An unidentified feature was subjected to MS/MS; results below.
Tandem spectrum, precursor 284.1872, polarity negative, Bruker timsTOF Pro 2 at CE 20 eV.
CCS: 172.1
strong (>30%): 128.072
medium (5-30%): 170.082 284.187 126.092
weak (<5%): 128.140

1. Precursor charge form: [M-H]-
2. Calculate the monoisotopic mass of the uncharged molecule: 285.1940
3. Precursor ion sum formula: C15H26NO4-
4. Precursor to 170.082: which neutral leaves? C7H14O
5. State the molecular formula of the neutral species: C15H27NO4
6. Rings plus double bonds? 3
7. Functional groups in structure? carboxylic acid, amide, alcohol, piperidine
8. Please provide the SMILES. CCCC(O)(CCC)CC(=O)N1CCCCC1C(=O)O
9. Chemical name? 1-(3-hydroxy-3-propylhexanoyl)piperidine-2-carboxylic acid
